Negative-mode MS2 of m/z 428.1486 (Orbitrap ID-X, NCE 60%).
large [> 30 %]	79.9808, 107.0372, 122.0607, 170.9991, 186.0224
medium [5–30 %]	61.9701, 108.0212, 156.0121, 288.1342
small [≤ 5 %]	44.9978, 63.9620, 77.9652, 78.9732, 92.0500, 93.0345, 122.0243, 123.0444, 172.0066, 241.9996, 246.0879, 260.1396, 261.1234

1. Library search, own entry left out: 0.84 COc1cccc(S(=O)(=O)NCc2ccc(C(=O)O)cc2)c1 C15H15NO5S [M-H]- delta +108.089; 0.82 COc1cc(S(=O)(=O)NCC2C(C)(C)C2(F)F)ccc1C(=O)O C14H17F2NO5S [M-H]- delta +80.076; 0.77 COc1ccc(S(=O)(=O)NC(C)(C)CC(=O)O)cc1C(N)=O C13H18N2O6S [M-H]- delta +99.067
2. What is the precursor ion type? [M+HCOO]-
3. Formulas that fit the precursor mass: C11H26N7O4PS (-0.2 ppm), C18H26FN3OS2 (+0.7 ppm), C17H25N3O5S (-2.9 ppm); 50 CHNOPSFCl formulas within 5 ppm
4. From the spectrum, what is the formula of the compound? C17H25N3O5S
5. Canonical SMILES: NS(=O)(=O)c1cc(OC)c(OC)c(C(=O)NCC2CCCN2CC=C)c1
6. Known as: Veralipride
